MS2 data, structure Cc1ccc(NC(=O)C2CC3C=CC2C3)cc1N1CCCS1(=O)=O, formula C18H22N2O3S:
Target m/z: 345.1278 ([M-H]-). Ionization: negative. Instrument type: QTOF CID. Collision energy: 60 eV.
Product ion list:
strong (>30%): 133.0774 [C8H9N2-] 187.0881 [C11H11N2O-]
medium (5-30%): 157.0405 [C9H5N2O-] 159.0573 [C9H7N2O-] 185.0709 [C11H9N2O-]
weak (<5%): 131.0601 [C8H7N2-] 131.0639 157.0782 158.0596 [C10H8NO-]
